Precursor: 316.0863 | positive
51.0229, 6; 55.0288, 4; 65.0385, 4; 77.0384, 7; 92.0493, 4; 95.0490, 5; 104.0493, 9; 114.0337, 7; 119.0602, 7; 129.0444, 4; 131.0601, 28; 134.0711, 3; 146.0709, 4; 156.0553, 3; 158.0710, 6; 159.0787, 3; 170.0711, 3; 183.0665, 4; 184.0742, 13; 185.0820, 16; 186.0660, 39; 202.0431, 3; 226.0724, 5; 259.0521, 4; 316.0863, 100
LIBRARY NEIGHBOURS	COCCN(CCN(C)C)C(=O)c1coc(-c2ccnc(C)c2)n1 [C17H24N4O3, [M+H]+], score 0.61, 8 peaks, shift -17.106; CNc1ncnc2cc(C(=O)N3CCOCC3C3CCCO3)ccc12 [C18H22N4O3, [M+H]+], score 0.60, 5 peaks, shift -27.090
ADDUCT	[M+H]+
FORMULA	C14H13N5O2S
PRECURSOR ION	C14H14N5O2S+
DIAGNOSTIC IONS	77.0384 = phenyl
SMILES	c1(-n2ncc(-c3nnc(SCC(C)=O)o3)c2N)ccccc1
INSTRUMENT	Orbitrap ID-X, MSn scans merged into one pseudo-MS2
COLLISION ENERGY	stepped or merged NCE 20/40/45/60
